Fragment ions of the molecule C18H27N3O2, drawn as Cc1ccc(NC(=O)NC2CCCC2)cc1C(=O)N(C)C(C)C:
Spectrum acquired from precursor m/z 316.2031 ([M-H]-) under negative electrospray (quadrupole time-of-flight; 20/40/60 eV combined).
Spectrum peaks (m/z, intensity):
106.0661 (7) | 163.0877 (11) | 177.1387 (3) | 205.1347 (100) | 316.2040 (7)
